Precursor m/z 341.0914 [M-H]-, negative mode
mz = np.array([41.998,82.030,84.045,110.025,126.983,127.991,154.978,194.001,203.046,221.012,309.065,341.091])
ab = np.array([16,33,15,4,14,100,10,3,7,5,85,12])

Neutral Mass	342.0982
Formula	C15H19ClN2O5
Fragments	309.065 C14H14ClN2O4-, 127.991 C5H3ClNO-, 84.045 C4H6NO-, 82.030 C4H4NO-, 41.998 CNO-
Diagnostic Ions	41.998 = cyanate
Smiles	COC(=O)CCCNC(=O)c1cnc(OC2CCOC2)c(Cl)c1
Instrument	Orbitrap ID-X, MSn scans merged into one pseudo-MS2
Collision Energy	merged NCE 15/20/40/60
